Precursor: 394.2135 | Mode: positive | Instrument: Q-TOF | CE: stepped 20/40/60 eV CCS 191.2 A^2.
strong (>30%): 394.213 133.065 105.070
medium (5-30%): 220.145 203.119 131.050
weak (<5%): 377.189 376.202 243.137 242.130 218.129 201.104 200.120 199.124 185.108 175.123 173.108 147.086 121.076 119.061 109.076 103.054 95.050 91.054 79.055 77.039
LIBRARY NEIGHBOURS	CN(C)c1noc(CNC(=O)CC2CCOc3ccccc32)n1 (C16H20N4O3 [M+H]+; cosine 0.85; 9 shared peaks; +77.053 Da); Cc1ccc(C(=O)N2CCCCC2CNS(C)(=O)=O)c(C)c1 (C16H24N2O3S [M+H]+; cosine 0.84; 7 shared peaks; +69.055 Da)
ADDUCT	[M+H]+
NEUTRAL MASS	393.2052
FORMULA	C23H27N3O3
PRECURSOR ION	C23H28N3O3+
FRAGMENTS	203.119 C12H15N2O+; 133.065 C9H9O+; 105.070 C8H9+
RDBE	12
SMILES	NC(=O)C1CCN(c2ccccc2NC(=O)CC2CCOc3ccccc32)CC1
